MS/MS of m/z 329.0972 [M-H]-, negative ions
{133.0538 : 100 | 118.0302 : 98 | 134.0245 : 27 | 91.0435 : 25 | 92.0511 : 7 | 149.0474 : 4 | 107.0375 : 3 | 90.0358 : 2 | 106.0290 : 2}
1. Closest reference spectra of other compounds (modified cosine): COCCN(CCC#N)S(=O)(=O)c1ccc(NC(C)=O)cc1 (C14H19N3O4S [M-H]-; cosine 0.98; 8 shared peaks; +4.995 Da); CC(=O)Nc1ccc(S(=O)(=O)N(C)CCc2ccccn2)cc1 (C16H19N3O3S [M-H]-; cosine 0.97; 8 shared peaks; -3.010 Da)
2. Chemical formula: C17H18N2O3S
3. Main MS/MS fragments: 133.0538 C8H7NO-; 118.0302 C7H4NO-; 92.0511 C6H6N-; 91.0435 C6H5N-
4. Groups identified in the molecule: amide, aniline nitrogen, sulfonamide, benzene ring
5. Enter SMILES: CC(=O)Nc1ccc(S(=O)(=O)N2CCCc3ccccc32)cc1
6. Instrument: Bruker timsTOF Pro 2
7. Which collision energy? 60 eV
8. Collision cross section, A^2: 180.5
